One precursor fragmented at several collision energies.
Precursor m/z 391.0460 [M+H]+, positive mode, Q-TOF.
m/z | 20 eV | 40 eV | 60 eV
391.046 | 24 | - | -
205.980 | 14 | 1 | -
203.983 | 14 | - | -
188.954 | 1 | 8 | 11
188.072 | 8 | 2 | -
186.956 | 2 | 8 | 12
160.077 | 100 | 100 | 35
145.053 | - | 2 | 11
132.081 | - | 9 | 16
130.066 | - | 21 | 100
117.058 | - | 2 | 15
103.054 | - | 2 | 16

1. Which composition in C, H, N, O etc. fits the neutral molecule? C18H16BrFN2O2
2. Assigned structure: C(=O)(Cc1c[nH]c2cccc(OC)c12)NCc1cc(Br)ccc1F
